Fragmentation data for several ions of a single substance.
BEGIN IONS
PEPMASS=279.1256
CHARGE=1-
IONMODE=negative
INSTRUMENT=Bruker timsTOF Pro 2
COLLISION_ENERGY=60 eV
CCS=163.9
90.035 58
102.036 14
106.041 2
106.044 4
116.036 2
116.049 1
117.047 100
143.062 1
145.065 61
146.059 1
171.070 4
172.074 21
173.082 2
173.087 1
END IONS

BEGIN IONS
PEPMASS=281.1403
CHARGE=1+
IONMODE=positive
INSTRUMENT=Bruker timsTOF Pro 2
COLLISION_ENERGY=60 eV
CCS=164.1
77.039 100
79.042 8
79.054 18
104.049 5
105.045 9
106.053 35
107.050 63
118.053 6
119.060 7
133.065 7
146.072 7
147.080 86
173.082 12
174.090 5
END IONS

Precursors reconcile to 280.1329 from 279.1256 as [M-H]-, 280.1330 from 281.1403 as [M+H]+.
Q: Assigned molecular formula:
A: C16H16N4O
Q: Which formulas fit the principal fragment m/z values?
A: from the [M-H]- precursor, 171.070 C9H7N4-, 106.044 C7H6O-, 102.036 C7H4N-, 90.035 C6H4N-
Q: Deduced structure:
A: Cc1nc(-c2cccc(NCc3cccc(O)c3)c2)n[nH]1
